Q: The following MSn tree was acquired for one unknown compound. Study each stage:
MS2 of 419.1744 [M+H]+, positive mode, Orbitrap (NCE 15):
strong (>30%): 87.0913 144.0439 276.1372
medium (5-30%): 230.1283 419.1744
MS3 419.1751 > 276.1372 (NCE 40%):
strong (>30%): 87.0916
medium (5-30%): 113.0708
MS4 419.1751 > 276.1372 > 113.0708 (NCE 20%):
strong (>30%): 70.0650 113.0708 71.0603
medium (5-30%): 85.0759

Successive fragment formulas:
C20H27N4O4S+ -(C9H5NO)-> C11H22N3O3S+ -(C6H13NO2S)-> C5H9N2O+
1. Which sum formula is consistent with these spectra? C20H26N4O4S
2. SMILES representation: COC(=O)C(CCSC)NC(=O)N1CCN(C(=O)c2c[nH]c3ccccc23)CC1
